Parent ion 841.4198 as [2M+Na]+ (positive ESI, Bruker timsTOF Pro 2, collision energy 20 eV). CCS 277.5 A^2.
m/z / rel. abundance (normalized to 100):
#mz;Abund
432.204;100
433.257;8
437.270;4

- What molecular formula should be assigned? C19H31N5O3S
- Top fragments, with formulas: 432.204 C19H31N5NaO3S+
- rdbe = 7
